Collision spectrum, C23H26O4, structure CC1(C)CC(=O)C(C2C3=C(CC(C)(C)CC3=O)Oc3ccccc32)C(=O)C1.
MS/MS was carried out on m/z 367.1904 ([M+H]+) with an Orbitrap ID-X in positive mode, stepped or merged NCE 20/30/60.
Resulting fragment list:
# ProductMz	Relative	Annotation
143.049	35	C10H7O+
171.044	644	C11H7O2+
227.107	1000	C15H15O2+
367.191	27	C23H27O4+
